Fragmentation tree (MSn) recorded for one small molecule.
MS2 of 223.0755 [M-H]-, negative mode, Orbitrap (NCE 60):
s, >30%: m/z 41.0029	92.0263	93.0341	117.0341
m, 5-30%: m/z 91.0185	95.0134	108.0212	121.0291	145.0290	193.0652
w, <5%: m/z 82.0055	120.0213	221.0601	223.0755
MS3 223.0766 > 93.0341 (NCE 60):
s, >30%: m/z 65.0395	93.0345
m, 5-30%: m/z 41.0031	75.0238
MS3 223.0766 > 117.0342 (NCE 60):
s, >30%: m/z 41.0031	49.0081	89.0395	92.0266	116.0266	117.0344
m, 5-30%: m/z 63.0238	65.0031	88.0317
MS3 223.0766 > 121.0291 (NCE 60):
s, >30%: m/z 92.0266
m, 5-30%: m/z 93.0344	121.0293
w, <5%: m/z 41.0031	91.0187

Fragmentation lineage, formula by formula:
C15H11O2- -(C9H6O)-> C6H5O-
C15H11O2- -(C7H6O)-> C8H5O-
C15H11O2- -(C8H6)-> C7H5O2-
What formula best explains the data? C15H12O2. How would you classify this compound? Phenylpropanoids and polyketides > Linear 1,3-diarylpropanoids > Chalcones and dihydrochalcones. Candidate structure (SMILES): O=C(C=Cc1ccccc1)c1ccc(O)cc1. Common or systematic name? 4'-Hydroxychalcone.
